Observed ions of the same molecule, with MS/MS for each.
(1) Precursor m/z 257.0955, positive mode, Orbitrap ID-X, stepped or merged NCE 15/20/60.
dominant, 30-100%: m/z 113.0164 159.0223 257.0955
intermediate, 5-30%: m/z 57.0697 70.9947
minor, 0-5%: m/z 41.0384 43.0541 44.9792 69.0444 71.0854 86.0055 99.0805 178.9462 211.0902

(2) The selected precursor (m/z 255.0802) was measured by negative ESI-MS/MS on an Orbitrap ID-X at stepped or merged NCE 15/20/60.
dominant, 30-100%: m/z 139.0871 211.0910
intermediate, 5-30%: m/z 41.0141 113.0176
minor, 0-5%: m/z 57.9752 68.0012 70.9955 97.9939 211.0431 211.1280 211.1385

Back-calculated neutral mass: 256.0882 from 257.0955 as [M+H]+, 256.0875 from 255.0802 as [M-H]-.
formula	C11H16N2O3S
fragments	from the [M+H]+ precursor, 211.0902 C10H15N2OS+, 159.0223 C5H7N2O2S+, 113.0164 C4H5N2S+, 57.0697 C4H9+
smiles	CC(C)(C)CC(=O)Nc1nc(CC(=O)O)cs1
